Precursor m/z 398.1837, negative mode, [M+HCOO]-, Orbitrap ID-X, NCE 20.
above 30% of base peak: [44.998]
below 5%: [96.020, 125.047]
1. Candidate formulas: C11H25ClFN9O (+0.1 ppm), C19H23N5O2 (+0.9 ppm), C16H24FN5O3 (-2.3 ppm); 18 CHNOPSFCl formulas within 5 ppm
2. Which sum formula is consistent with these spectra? C19H23N5O2
3. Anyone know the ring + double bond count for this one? 11
